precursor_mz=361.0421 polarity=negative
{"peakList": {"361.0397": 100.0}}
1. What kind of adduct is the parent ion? [M-H]-
2. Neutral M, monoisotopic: 362.0490
3. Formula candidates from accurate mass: C14H18O7S2 (-0.1 ppm), C15H8F6N2O2 (+1.0 ppm), C14H10N4O8 (-1.3 ppm), C13H13F6O3P (-3.5 ppm), C15H20ClO4PS (-4.1 ppm); 79 CHNOPSFCl formulas within 5 ppm
4. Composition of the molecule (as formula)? C15H8F6N2O2
5. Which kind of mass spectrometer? Orbitrap ID-X
6. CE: 20% (normalized)
